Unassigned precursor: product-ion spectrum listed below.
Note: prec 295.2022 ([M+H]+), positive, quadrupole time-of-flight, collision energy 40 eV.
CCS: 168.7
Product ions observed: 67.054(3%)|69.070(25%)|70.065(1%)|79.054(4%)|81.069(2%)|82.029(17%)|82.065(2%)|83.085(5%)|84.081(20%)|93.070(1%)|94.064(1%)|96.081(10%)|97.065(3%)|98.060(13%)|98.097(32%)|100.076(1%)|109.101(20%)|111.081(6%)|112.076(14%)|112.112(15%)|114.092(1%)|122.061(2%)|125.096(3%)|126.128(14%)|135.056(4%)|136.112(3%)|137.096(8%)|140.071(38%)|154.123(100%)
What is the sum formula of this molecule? C16H26N2O3. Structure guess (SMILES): C(=O)(C(=O)N1CC2CCC(C1)O2)N1CCCCC(C)(C)C1.
